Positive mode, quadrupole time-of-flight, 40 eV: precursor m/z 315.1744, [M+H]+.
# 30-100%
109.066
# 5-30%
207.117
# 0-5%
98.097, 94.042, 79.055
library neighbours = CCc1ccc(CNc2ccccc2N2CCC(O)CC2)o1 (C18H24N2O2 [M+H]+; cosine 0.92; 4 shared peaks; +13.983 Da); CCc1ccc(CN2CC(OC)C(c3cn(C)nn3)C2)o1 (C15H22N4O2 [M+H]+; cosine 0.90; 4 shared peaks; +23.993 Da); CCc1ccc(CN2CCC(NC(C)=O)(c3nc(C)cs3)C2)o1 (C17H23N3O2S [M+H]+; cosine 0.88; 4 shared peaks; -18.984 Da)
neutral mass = 314.1664
formula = C15H26N2O3S
groups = tertiary amine; sulfonamide; piperidine; furan
smiles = CCc1ccc(CN2CCCC(CN(C)S(C)(=O)=O)C2)o1
